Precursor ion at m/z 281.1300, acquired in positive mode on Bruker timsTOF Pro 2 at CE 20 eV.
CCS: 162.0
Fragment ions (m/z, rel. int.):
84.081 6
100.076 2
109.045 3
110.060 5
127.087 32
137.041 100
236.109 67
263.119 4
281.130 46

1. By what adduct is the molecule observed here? [M+H]+
2. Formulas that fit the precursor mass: C7H17FN8OS (-1.0 ppm), C16H21ClO2 (-1.0 ppm), C14H17FN2O3 (+1.4 ppm), C8H18FN6O2P (+5.1 ppm), C22H16 (-8.8 ppm); 24 CHNOPSFCl formulas within 10 ppm
3. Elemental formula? C14H17FN2O3
4. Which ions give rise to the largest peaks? 236.109 C13H15FNO2+; 137.041 C8H6FO+; 127.087 C6H11N2O+; 110.060 C6H8NO+; 84.081 C5H10N+
5. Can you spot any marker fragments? 109.045 = fluorobenzyl, 84.081 = tetrahydropyridinium (piperidine type)
6. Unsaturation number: 7
7. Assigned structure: Cc1cc(F)cc(C(=O)N2CCCC(O)(C(N)=O)C2)c1
